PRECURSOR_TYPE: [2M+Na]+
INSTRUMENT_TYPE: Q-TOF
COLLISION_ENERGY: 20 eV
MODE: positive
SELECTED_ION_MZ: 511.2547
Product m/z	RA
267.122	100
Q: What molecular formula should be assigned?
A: C13H16N4O
Q: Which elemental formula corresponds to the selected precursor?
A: C26H32N8NaO2+
